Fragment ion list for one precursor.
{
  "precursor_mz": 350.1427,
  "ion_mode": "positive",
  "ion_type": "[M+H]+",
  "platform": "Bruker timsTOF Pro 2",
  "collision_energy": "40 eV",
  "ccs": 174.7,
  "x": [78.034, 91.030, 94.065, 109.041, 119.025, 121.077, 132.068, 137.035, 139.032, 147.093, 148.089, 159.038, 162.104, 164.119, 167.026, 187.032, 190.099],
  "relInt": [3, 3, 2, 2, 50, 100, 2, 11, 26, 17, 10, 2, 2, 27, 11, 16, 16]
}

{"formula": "C16H17F2N5O2", "smiles": "O=C(Nc1ccc(OC(F)F)nc1)N1CCN(c2ccccn2)CC1"}
